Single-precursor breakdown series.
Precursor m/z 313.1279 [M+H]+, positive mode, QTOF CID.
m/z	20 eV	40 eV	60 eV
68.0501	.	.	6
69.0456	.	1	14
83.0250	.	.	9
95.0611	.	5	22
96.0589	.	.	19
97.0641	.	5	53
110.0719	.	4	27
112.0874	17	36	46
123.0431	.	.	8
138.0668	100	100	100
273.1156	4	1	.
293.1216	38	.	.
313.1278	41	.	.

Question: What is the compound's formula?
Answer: C14H15F3N4O
Question: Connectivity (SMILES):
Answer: Cc1cc(NC(=O)NCC(F)(F)c2ccc(F)cc2)n(C)n1
